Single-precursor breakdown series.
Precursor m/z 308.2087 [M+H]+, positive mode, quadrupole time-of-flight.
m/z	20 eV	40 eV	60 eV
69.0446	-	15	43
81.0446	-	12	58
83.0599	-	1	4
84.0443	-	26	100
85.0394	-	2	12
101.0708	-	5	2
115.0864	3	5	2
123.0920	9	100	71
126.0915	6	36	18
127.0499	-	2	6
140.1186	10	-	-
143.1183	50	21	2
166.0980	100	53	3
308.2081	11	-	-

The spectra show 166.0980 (C8H12N3O+) as the strongest signal at low energy, with 84.0443 (C4H6NO+) taking its place at high energy.
Question: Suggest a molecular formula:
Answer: C15H25N5O2
Question: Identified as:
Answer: 1-[2-methyl-3-(1H-pyrazol-1-yl)propyl]-3-[5-oxo-1-(propan-2-yl)pyrrolidin-3-yl]urea
Question: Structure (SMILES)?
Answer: CC(CNC(=O)NC1CC(=O)N(C(C)C)C1)Cn1cccn1
